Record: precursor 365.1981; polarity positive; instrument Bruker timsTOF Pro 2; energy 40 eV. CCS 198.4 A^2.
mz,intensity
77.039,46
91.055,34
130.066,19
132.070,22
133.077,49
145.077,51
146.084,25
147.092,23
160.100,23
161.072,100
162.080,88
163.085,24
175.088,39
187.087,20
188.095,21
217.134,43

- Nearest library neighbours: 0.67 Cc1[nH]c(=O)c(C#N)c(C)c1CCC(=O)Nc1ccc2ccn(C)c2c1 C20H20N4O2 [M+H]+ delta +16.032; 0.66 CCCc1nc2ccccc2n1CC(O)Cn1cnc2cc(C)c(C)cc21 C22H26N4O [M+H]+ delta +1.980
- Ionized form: [M+H]+
- Exact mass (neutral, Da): 364.1899
- Which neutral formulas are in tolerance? C21H24N4O2 (+2.5 ppm), C15H26F2N4O4 (-3.8 ppm), C17H30ClFN2O3 (-5.7 ppm), C15H29ClN4O4 (+8.5 ppm), C11H28N10S2 (-8.7 ppm); 49 CHNOPSFCl formulas within 10 ppm
- Best-fit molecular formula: C21H24N4O2
- Fragment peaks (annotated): 217.134 C13H17N2O+; 175.088 C10H11N2O+; 162.080 C9H10N2O+; 161.072 C9H9N2O+; 145.077 C9H9N2+; 133.077 C8H9N2+; 91.055 C7H7+; 77.039 C6H5+
- Going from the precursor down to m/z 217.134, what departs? C8H8N2O
- Structure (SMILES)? C#CCCC1(CCC(=O)Nc2ccc3c(c2)CCC(=O)N3CC2CC2)N=N1
